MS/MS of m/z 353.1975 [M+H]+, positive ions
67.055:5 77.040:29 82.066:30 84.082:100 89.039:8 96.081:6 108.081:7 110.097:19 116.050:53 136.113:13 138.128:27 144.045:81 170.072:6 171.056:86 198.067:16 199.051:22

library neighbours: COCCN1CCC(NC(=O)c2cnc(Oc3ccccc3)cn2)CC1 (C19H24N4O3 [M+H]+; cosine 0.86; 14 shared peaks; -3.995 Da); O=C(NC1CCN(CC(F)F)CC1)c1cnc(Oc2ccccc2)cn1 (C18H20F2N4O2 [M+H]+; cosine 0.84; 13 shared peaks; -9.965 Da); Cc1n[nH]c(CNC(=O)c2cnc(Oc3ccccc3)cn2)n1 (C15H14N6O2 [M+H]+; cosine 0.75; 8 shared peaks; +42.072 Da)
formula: C20H24N4O2
fragments: 171.056 C10H7N2O+, 84.082 C5H10N+, 82.066 C5H8N+
rdbe: 11
smiles: C1CN(CC2CC2)CCC1NC(=O)c1cnc(Oc2ccccc2)cn1
name: N-[1-(cyclopropylmethyl)piperidin-4-yl]-5-phenoxypyrazine-2-carboxamide
instrument: Bruker timsTOF Pro 2
collision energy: 60 eV
ccs: 192.4
